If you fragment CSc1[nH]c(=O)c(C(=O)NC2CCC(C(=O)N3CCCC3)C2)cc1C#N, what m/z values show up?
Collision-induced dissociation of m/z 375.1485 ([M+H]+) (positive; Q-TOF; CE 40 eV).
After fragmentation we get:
(72.0814,23);(98.0605,49);(112.0761,141);(145.0038,72);(166.1229,46);(192.0228,115);(193.0072,1000)
CCS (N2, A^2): 196.0
